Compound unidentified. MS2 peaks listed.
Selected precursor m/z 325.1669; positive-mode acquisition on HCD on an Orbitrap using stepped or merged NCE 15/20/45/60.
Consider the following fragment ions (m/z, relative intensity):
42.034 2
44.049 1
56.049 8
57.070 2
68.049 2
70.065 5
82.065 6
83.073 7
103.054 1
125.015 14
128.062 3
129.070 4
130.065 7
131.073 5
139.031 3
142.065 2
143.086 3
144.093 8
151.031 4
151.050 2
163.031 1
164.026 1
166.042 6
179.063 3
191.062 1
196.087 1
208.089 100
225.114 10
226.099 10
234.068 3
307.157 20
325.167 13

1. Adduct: [M+H]+
2. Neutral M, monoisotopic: 324.1605
3. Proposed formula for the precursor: C17H26ClN2O2+
4. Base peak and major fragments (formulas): 307.157 C17H24ClN2O+, 208.089 C12H15ClN+, 125.015 C7H6Cl+
5. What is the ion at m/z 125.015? C7H6Cl+
6. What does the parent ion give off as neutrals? H2O (water) to 307.157
7. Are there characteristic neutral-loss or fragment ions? 125.015 = chlorobenzyl
8. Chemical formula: C17H25ClN2O2
9. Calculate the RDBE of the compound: 6
10. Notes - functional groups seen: alcohol, urea, benzene ring, piperidine, aryl chloride
11. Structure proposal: CC(C)CNC(=O)N1CCC(C(O)c2ccc(Cl)cc2)CC1
